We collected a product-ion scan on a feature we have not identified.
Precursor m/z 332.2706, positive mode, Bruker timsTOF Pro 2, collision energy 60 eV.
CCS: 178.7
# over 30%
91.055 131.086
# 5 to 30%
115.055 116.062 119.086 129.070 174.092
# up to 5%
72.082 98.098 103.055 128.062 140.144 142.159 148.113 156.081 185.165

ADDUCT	[M+H]+
FRAGMENTS	174.092 C11H12NO+; 131.086 C10H11+; 91.055 C7H7+
DIAGNOSTIC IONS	91.055 = benzyl/tropylium
FORMULA	C20H33N3O
NAME	N-[1-(dimethylamino)-4,4-dimethylpentan-3-yl]-2,3,4,5-tetrahydro-1H-3-benzazepine-3-carboxamide
SMILES	CN(C)CCC(NC(=O)N1CCc2ccccc2CC1)C(C)(C)C
